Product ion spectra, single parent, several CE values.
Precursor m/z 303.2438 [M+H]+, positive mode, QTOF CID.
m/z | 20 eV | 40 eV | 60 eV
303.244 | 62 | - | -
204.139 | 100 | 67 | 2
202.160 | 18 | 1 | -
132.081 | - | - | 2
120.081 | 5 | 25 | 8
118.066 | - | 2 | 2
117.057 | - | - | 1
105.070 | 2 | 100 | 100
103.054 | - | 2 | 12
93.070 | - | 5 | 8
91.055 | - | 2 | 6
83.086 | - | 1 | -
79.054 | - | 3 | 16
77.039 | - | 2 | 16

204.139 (C13H18NO+) rules the low-energy spectrum, and 105.070 (C8H9+) rules the high-energy one.
Formula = C19H30N2O
Smiles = CC(NCc1ccccc1CN1CCC(O)CC1)C1CCC1
